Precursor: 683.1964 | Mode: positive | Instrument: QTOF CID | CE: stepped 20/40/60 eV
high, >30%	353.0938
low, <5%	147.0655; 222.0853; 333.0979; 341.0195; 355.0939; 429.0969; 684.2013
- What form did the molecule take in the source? [2M+Na]+
- what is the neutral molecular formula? C17H18N2O3S
